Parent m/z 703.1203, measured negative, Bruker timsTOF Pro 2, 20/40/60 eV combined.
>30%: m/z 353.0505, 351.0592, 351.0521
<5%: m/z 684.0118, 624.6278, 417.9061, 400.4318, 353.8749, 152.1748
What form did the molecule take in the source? [2M-H]-
Proposed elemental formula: C16H14ClFN2O4
